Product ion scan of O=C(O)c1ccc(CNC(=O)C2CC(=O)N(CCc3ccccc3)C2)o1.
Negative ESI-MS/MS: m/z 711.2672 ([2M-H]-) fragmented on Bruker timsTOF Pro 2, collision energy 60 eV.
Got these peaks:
# +++ [> 30 %]
207.0771 [C10H11N2O3-]
# ++ [5–30 %]
96.0452 [C5H6NO-]	127.0517 [C5H7N2O2-]	178.0500 [C9H8NO3-]
